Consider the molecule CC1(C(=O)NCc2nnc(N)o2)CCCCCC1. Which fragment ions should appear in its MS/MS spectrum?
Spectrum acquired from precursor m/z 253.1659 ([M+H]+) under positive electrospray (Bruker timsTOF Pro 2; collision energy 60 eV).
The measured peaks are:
69.0702	100
86.0348	70
98.0335	21
77.0408	7
67.0550	6
95.0469	4
91.0542	4
103.0528	4
106.0643	4
152.0138	4
156.0668	4
CCS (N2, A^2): 162.0
